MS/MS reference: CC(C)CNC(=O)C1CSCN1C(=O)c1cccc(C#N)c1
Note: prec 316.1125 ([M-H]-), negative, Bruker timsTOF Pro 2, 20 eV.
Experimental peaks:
102.035	4	C7H4N-
156.033	3	C9H4N2O-
157.040	4	C9H5N2O-
158.064	100	C7H12NOS-
167.082	8	C8H11N2O2-
171.056	12	C10H7N2O-
189.012	12	C9H5N2OS-
201.103	9	C12H13N2O-
270.125	71	C15H16N3O2-
Collision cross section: 175.3
